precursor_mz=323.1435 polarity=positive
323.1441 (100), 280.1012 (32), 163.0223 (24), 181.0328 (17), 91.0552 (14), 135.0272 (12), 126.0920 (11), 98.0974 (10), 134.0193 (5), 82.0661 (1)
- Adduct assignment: [M+H]+
- Which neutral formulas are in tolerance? C11H17F3N6O2 (-0.9 ppm), C13H20F6O2 (-1.6 ppm), C14H27O4PS (-1.7 ppm), C13H21ClF2N4O (-3.0 ppm), C16H22N2O3S (+3.4 ppm); 45 CHNOPSFCl formulas within 10 ppm
- Molecular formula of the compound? C16H22N2O3S
- Fragment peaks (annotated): 280.1012 C14H18NO3S+, 181.0328 C9H9O2S+, 163.0223 C9H7OS+
- Propose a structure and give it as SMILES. CC1NCCCC1C(=O)NCc1ccc2c(c1)CCS2(=O)=O
- Instrument: Bruker timsTOF Pro 2
- Energy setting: 20/40/60 eV combined
- Collision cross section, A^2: 184.3
